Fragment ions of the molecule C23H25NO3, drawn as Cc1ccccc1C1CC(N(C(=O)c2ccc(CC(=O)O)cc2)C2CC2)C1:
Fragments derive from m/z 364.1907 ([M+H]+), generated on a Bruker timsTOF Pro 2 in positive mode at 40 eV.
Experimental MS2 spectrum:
idx,Ion m/z,Int.
1,77.039,3
2,79.055,7
3,89.039,4
4,91.055,5
5,105.071,17
6,107.050,2
7,115.055,3
8,117.071,12
9,128.063,2
10,129.071,4
11,130.079,17
12,135.045,10
13,143.086,5
14,145.102,39
15,163.040,100
CCS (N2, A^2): 197.7
